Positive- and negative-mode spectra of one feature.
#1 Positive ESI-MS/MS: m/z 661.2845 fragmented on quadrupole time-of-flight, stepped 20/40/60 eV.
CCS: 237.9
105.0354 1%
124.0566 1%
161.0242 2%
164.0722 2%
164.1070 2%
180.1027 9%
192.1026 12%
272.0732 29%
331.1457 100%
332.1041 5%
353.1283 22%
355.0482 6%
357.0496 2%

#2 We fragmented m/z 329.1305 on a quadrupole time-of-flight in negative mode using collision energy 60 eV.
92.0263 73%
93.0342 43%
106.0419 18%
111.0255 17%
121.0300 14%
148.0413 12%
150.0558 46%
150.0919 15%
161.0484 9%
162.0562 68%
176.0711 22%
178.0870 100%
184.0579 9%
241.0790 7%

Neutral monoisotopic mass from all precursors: 330.1386 from 661.2845 as [2M+H]+, 330.1378 from 329.1305 as [M-H]-.
Deduce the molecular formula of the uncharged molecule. C18H19FN2O3. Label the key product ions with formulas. from the [M-H]- precursor, 178.0870 C10H12NO2-, 162.0562 C9H8NO2-, 150.0558 C8H8NO2-, 93.0342 C6H5O-, 92.0263 C6H4O-. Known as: N-ethyl-3-{[(3-fluorophenyl)carbamoyl]methoxy}-N-methylbenzamide. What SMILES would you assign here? c1c(F)cccc1NC(=O)COc1cccc(C(=O)N(C)CC)c1.
